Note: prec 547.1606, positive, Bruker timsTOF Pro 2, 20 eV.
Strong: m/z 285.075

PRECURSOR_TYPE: [2M+Na]+
Neutral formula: C15H10N4O
Formula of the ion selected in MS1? C30H20N8NaO2+
Main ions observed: 285.075 C15H10N4NaO+
